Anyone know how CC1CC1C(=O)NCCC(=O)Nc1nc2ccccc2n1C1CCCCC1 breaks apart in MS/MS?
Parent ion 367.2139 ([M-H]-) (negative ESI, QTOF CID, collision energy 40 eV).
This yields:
tall: 98.061, 132.057, 186.067, 214.135, 268.145
medium: 174.067, 256.145, 367.214
Collision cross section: 199.1
